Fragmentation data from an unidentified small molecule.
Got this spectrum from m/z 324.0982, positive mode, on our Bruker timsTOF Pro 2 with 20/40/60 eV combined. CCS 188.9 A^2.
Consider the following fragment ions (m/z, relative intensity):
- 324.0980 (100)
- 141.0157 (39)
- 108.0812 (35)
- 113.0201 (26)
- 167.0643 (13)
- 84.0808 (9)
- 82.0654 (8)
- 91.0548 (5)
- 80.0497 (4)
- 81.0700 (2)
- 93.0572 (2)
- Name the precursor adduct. [M+H]+
- Hallmark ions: 84.0808 = tetrahydropyridinium (piperidine type)
- What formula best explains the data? C15H15F2N3OS
- Number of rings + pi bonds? 9
- Assigned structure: O=C(Nc1ncc(C2CCNCC2)s1)c1cc(F)cc(F)c1
- Structure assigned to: 3,5-difluoro-N-[5-(piperidin-4-yl)-1,3-thiazol-2-yl]benzamide
